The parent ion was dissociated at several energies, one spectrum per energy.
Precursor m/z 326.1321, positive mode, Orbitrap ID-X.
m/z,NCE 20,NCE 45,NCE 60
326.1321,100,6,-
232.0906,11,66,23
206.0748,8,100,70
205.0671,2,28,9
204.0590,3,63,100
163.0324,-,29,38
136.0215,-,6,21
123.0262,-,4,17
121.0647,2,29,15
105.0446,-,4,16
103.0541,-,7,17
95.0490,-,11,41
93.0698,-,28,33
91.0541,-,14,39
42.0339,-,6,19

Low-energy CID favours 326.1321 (C18H20N3OS+), whereas high-energy CID favours 204.0590 (C10H10N3S+).
{"adduct": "[M+H]+", "fragments": "232.0906 C12H14N3S+, 206.0748 C10H12N3S+, 204.0590 C10H10N3S+, 123.0262 C7H7S+, 121.0647 C8H9O+, 103.0541 C8H7+, 95.0490 C6H7O+, 93.0698 C7H9+", "formula": "C18H19N3OS", "smiles": "c1cccc(OCCSc2nnc(C)n2-c2cccc(C)c2)c1"}
